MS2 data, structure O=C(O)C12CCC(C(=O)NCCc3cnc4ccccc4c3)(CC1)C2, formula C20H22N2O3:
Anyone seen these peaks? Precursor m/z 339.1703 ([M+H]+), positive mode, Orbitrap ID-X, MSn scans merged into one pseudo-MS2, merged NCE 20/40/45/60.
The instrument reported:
- 75.0229	5
- 127.0542	5 = C10H7+
- 128.0496	12 = C9H6N+
- 128.0619	17
- 154.0652	18 = C11H8N+
- 155.0731	7 = C11H9N+
- 156.0808	100 = C11H10N+
- 339.1702	23 = C20H23N2O3+
